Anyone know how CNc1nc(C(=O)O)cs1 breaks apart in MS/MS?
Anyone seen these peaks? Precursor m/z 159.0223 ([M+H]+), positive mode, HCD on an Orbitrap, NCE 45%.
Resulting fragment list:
strong (>30%): 42.034 63.998 79.021 83.990 159.022
medium (5-30%): 44.979 46.995 61.010 69.045 71.990 113.017 131.027 141.012
